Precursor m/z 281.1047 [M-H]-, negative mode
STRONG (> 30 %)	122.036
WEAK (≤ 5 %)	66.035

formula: C15H14N4O2
smiles: Cc1ccc(-c2cc(C(=O)Nc3cc(C)n[nH]3)on2)cc1
instrument: Bruker timsTOF Pro 2
collision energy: 40 eV
ccs: 172.9
